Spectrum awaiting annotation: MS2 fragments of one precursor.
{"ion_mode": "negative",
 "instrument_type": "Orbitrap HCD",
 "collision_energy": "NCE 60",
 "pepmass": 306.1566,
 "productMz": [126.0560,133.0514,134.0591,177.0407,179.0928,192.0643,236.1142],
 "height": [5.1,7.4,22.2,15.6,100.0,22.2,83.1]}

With [M-H]- as the ion type, we get M = 306.1566 + 1.0073 = 307.1639.
At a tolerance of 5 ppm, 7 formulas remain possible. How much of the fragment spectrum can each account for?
C14H29NO2S2 -0.3 ppm, 86%
C9H22ClN9O +1.0 ppm, 41%
C14H21N5O3 -1.8 ppm, 98%
Fragment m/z 134.0591 (C6H6N4-) is derivable from C14H21N5O3 only; C14H29NO2S2 lacks the atoms for it.
Most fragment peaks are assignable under C14H21N5O3, so it is kept (-1.8 ppm, RDBE 7).
Key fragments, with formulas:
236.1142 C10H14N5O2-, loss of C4H6O
192.0643 C8H8N4O2-, loss of C6H12NO
179.0928 C8H11N4O-, loss of C6H9NO2
177.0407 C7H5N4O2-, loss of C7H15NO
134.0591 C6H6N4-, loss of C8H14NO3
133.0514 C6H5N4-, loss of C8H15NO3
126.0560 C6H8NO2-, loss of C8H12N4O
Structure: CCCC(=O)NCC(=O)Nc1cnc(N2CCOCC2)nc1 (C14H21N5O3).
